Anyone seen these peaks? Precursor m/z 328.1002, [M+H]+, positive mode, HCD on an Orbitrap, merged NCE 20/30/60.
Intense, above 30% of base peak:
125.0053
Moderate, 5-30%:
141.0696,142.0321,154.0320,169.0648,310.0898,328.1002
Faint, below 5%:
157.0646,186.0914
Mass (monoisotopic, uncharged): 327.0929. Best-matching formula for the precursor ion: C18H18NO3S+. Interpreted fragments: 310.0898 C18H16NO2S+, 186.0914 C12H12NO+, 169.0648 C12H9O+, 154.0320 C7H8NOS+, 142.0321 C6H8NOS+, 141.0696 C11H9+, 125.0053 C6H5OS+. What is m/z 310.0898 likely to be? C18H16NO2S+. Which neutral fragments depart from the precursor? H2O (water) to 310.0898. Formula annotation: C18H17NO3S. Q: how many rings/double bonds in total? 11. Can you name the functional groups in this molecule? lactone, amide, benzene ring, piperidine, thiophene. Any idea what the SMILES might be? Cc1csc(C(=O)N2CCC3(CC2)OC(=O)c2ccccc23)c1.
